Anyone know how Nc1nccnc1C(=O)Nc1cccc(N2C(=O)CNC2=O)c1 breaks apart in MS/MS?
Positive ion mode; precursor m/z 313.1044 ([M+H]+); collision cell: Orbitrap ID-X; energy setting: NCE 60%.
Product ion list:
67.0288 46
94.0396 100 C4H4N3+
112.0502 35
147.0550 3 C8H7N2O+
